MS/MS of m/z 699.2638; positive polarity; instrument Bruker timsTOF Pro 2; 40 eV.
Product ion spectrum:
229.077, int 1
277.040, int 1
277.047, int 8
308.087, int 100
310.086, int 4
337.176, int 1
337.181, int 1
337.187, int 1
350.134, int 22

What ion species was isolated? [2M+H]+. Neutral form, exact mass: 349.1272. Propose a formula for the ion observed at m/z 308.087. C11H16F2N3O3S+. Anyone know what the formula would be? C14H21F2N3O3S. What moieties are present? sulfonamide, urea, benzene ring. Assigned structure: CC(C)N(C)S(=O)(=O)c1ccc(CNC(=O)NCC(F)F)cc1.
